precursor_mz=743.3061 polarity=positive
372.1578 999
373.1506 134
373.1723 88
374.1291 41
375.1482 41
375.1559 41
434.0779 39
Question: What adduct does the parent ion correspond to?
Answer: [2M+H]+
Question: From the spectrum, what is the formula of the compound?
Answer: C19H22ClN5O
Question: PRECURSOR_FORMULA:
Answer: C38H45Cl2N10O2+
Question: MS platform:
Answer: Bruker timsTOF Pro 2
Question: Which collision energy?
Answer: 20 eV
Question: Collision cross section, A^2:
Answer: 271.5
